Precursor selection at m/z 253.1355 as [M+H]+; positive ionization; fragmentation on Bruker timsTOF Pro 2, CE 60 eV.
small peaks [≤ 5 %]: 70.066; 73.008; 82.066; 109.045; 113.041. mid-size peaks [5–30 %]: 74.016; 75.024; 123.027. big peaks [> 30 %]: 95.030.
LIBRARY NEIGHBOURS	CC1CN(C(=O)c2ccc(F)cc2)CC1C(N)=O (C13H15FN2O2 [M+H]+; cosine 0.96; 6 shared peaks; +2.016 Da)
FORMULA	C13H17FN2O2
FRAGMENTS	95.030 C6H4F+
SMILES	c1(F)cccc(C(=O)NCC2CN(C)CCO2)c1
